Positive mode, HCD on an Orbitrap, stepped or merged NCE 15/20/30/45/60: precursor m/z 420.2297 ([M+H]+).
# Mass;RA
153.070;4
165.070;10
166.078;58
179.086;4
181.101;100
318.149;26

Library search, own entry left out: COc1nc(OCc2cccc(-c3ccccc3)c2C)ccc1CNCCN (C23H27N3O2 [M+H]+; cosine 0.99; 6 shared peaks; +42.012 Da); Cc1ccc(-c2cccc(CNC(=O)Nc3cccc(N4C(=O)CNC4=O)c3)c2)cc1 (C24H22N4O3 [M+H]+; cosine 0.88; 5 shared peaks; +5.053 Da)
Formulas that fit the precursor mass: C15H27F6N7 (-1.9 ppm), C17H34ClN7OS (-2.3 ppm), C25H29N3O3 (+3.7 ppm); 42 CHNOPSFCl formulas within 5 ppm
Give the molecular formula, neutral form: C25H29N3O3
Propose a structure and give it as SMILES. COc1nc(OCc2cccc(-c3ccccc3)c2C)ccc1CNCCNC(C)=O
